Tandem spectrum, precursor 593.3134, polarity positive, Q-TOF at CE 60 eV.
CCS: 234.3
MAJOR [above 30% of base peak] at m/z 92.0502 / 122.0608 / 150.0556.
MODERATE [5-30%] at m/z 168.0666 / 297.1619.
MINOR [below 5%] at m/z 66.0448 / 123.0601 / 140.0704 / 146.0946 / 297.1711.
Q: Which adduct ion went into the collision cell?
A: [2M+H]+
Q: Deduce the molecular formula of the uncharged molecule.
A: C18H20N2O2
Q: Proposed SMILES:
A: COc1cc(C)cnc1C(=O)N1CCc2cc(C)c(C)cc21
Q: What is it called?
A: 1-(3-methoxy-5-methylpyridine-2-carbonyl)-5,6-dimethyl-2,3-dihydro-1H-indole
